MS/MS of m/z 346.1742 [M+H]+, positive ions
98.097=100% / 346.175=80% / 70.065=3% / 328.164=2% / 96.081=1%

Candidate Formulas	C17H26F2NO2P (0.0 ppm), C11H28FN5O2S2 (+0.2 ppm), C9H22F3N9S (-0.5 ppm), C16H22F3N3O2 (+1.5 ppm), C11H29ClN5O3P (-7.9 ppm); 48 CHNOPSFCl formulas within 10 ppm
Formula	C16H22F3N3O2
Smiles	c1(NC(=O)COCC(F)(F)F)ccccc1NC1CCN(C)CC1
Instrument	Bruker timsTOF Pro 2
Collision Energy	20/40/60 eV combined
Ccs	175.0
